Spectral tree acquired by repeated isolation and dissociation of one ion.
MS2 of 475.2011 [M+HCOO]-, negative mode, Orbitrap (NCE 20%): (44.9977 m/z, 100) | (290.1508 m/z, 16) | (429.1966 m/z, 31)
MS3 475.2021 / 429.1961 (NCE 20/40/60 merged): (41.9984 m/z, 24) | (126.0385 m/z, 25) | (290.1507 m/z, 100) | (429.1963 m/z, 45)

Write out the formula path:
C23H31N4O5S-, minus CH2O2 gives C22H29N4O3S-
Molecular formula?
C22H30N4O3S
Annotation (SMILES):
Cc1ccc(C(CN2CCOCC2)NC(=O)C(=O)NCCc2sc(C)nc2C)cc1
